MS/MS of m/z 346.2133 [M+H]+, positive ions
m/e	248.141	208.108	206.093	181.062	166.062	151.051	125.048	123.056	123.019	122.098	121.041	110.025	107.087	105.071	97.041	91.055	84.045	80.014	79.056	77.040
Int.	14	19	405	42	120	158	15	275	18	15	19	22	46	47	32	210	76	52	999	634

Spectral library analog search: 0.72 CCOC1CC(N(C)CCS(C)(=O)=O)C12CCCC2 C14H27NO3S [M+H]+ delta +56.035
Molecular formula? C19H27N3O3
Contained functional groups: amide, methoxy
SMILES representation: COCCn1nc(C(=O)N(CC2CC3C=CC2C3)C(C)C)ccc1=O
MS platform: Bruker timsTOF Pro 2
Collision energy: 60 eV
Collision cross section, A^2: 186.6
